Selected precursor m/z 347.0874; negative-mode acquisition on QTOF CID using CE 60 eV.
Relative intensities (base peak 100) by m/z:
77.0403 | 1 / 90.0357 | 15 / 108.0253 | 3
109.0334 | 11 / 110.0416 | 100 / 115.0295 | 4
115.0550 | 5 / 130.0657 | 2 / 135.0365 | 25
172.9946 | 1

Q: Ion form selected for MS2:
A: [M-H]-
Q: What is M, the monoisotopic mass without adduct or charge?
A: 348.0944
Q: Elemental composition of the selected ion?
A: C17H16FN2O3S-
Q: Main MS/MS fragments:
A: 135.0365 C7H4FN2-; 115.0550 C9H7-; 110.0416 C6H5FN-
Q: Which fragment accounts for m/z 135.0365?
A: C7H4FN2-
Q: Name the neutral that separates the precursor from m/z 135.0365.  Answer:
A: C10H12O3S
Q: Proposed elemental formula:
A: C17H17FN2O3S
Q: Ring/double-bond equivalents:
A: 10
Q: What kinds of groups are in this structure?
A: amide, aniline nitrogen, sulfonamide, benzene ring, aryl fluoride
Q: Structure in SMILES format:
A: CS(=O)(=O)Nc1ccc(F)cc1C(=O)NC1CCc2ccccc21
Q: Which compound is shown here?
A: N-[(1R)-2,3-dihydro-1H-inden-1-yl]-5-fluoro-2-methanesulfonamidobenzamide
